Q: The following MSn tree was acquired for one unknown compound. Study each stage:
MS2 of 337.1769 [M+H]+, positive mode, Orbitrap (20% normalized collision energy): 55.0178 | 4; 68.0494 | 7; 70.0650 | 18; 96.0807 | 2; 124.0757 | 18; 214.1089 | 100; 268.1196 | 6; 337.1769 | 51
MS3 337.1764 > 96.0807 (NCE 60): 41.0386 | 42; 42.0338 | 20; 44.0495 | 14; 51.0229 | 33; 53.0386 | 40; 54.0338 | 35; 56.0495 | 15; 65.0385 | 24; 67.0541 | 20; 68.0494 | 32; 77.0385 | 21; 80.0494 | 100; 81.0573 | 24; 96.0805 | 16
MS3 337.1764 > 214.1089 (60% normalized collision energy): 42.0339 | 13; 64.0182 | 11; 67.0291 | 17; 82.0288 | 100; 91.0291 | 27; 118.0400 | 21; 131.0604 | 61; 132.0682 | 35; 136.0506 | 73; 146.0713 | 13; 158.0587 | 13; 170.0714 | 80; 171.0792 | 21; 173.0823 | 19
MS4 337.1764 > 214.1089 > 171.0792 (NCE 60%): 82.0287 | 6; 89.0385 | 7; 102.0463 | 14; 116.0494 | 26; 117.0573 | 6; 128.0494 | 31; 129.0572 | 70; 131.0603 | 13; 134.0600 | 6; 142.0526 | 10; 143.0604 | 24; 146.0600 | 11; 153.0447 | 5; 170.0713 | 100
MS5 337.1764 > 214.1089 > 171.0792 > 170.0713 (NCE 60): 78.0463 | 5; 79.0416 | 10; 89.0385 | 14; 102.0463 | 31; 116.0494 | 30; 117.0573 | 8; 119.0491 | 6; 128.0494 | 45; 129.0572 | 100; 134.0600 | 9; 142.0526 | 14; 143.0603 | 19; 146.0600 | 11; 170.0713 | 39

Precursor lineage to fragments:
C18H21N6O+ -(C12H11N5O)-> C6H10N+
C18H21N6O+ -(C7H9NO)-> C11H12N5+ -(CH3N2)-> C10H9N3+ -(H)-> C10H8N3+
Which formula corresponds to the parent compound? C18H20N6O. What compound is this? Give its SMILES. Cc1cc(C)n(-c2ccc(-c3noc(C4CC45CCNC5)n3)cn2)n1.
